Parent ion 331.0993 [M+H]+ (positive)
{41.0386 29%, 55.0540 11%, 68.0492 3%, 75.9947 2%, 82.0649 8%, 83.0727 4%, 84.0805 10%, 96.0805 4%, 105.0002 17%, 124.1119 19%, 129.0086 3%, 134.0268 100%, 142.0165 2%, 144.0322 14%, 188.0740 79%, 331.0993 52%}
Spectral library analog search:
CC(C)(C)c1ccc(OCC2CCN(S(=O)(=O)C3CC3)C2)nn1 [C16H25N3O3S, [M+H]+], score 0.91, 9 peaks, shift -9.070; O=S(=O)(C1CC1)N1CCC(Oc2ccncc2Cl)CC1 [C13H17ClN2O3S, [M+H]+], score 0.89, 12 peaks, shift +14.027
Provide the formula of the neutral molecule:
C13H19ClN4O2S
Which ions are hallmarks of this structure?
84.0805 = tetrahydropyridinium (piperidine type)
Structure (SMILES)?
CN(c1ncc(Cl)cn1)C1CCN(S(=O)(=O)C2CC2)CC1
Instrument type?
Orbitrap ID-X, MSn scans merged into one pseudo-MS2
CE:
stepped or merged NCE 20/30/40/60
